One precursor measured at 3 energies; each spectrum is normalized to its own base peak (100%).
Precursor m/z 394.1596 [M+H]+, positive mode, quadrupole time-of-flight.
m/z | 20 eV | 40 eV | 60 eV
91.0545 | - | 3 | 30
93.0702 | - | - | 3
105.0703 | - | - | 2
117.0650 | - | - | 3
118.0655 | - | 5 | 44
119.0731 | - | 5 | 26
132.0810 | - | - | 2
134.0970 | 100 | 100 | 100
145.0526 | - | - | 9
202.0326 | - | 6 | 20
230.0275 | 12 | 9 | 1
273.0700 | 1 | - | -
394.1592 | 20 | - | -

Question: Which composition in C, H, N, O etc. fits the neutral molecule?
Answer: C22H23N3O2S
Question: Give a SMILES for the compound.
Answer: CN(Cc1ccccc1N(C)C)C(=O)c1cnc(-c2ccc3c(c2)CCO3)s1
Question: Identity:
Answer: 2-(2,3-dihydro-1-benzofuran-5-yl)-N-{[2-(dimethylamino)phenyl]methyl}-N-methyl-1,3-thiazole-5-carboxamide
